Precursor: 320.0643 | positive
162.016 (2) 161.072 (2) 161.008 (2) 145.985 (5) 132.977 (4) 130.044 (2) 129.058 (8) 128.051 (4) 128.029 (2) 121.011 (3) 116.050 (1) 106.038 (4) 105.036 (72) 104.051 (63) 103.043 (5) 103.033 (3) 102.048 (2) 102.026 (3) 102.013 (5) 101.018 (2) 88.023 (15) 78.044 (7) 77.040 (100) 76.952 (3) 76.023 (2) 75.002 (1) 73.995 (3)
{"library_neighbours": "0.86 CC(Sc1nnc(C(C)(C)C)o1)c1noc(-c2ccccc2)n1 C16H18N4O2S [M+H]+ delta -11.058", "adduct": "[M+H]+", "candidate_formulas": "C10H14N3O7P (+0.3 ppm), C13H13N5OS2 (+2.7 ppm), C7H18ClN5O3S2 (+9.6 ppm); 76 CHNOPSFCl formulas within 10 ppm", "formula": "C13H13N5OS2", "fragments": "145.985 C3H4N3S2+, 102.013 C2H4N3S+, 77.040 C6H5+", "diagnostic_ions": "77.040 = phenyl", "groups": "thioether; benzene ring", "smiles": "CCNc1nnc(SCc2noc(-c3ccccc3)n2)s1", "instrument": "Bruker timsTOF Pro 2", "collision_energy": "60 eV", "ccs": "171.9"}
